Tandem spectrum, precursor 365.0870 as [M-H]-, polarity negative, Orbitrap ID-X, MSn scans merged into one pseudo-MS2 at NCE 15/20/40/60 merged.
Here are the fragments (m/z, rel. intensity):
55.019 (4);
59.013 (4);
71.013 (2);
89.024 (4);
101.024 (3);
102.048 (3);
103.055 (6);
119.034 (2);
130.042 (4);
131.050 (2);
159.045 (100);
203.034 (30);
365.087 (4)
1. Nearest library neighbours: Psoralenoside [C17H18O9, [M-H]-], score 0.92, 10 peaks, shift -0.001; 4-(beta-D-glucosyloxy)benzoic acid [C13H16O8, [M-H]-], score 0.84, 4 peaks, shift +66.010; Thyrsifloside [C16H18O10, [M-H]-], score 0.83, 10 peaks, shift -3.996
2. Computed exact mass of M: 366.0951
3. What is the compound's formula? C17H18O9
4. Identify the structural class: Organooxygen compounds / Carbohydrates and carbohydrate conjugates
5. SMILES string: c12ccc(C=CC(=O)O)c(OC3OC(CO)C(O)C(O)C3O)c1cco2
6. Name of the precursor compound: Isopsoralenoside
